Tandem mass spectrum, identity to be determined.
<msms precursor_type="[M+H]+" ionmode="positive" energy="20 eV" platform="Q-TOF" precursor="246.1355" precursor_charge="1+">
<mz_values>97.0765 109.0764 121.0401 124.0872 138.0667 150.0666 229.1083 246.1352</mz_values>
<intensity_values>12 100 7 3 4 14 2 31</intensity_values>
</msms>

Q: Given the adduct [M+H]+, what is the neutral mass? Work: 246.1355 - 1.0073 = 245.1282 Da.
Of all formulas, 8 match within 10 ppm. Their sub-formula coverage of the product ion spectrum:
C12H15N5O +2.3 ppm, 99%
C9H16FN5O2 -2.4 ppm, 84%
C10H20N3O2P -4.4 ppm, 84%
The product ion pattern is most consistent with C12H15N5O (mass error +2.3 ppm, RDBE 8).
The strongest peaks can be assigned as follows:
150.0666 C7H8N3O+, loss of C5H8N2
138.0667 C6H8N3O+, loss of C6H8N2
121.0401 C6H5N2O+, loss of C6H11N3
109.0764 C6H9N2+, loss of C6H7N3O
97.0765 C5H9N2+, loss of C7H7N3O
Structural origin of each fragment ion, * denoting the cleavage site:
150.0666 *CNC(=O)c1cncnc1C
138.0667 *NC(=O)c1cncnc1C
121.0401 *C(=O)c1cncnc1C
109.0764 *Cc1cnn(C)c1C
The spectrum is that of N-[(1,5-dimethyl-1H-pyrazol-4-yl)methyl]-4-methylpyrimidine-5-carboxamide, C12H15N5O, SMILES c1nn(C)c(C)c1CNC(=O)c1cncnc1C.
